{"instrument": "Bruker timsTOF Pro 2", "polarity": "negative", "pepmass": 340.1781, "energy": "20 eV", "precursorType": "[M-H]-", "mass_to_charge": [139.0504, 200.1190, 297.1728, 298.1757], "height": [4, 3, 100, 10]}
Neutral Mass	341.1852
Formula	C18H23N5O2
Precursor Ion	C18H22N5O2-
Fragments	297.1728 C17H21N4O-, 200.1190 C12H14N3-, 139.0504 C6H7N2O2-
Neutral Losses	CHNO (isocyanic acid) to 297.1728
Smiles	Cc1cc(C)cc(-n2nc(NC(=O)C3CCCN3C(N)=O)cc2C)c1
